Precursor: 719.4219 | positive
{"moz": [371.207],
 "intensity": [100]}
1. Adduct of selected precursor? [2M+Na]+
2. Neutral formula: C18H28N4O3
3. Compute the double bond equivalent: 7
4. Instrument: Bruker timsTOF Pro 2
5. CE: 40 eV
6. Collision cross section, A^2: 268.0
